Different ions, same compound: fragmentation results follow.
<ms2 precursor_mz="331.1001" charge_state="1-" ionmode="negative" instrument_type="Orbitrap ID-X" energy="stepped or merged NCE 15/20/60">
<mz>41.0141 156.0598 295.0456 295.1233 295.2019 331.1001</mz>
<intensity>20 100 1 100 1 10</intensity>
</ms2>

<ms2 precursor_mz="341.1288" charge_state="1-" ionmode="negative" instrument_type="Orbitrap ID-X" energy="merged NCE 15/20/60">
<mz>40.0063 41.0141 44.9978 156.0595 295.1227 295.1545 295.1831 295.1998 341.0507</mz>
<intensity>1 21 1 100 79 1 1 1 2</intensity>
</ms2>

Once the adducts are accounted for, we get 296.1307 from 331.1001 as [M+Cl]-, 296.1306 from 341.1288 as [M+HCOO]-.
Write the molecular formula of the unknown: C13H20N4O2S. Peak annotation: from the [M+Cl]- precursor, 295.1233 C13H19N4O2S-; 156.0598 C6H10N3S-; 41.0141 CHN2-. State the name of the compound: 3-(3-tert-butyl-1,2,4-thiadiazol-5-yl)-1-[(1S,4R)-4-(hydroxymethyl)cyclopent-2-en-1-yl]urea. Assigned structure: CC(C)(C)c1nsc(NC(=O)NC2C=CC(CO)C2)n1.
